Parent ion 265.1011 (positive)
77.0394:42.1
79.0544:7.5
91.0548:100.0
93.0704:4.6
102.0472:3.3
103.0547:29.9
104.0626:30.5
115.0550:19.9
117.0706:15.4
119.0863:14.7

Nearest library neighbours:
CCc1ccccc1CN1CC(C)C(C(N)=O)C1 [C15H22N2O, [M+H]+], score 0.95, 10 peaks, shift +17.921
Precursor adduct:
[M+H]+
Formula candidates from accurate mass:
C11H10F2N6 (+1.2 ppm), C13H16N2O2S (+2.2 ppm), C8H17ClN6S (+5.4 ppm), C15H14F2O2 (-8.9 ppm); 24 CHNOPSFCl formulas within 10 ppm
What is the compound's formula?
C13H16N2O2S
Diagnostic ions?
77.0394 = phenyl
DBE:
7
Report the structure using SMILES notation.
Cc1cc(C)c(S(=O)(=O)n2ccc(C)n2)c(C)c1
Instrument:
Bruker timsTOF Pro 2
Collision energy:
60 eV
CCS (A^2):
155.6
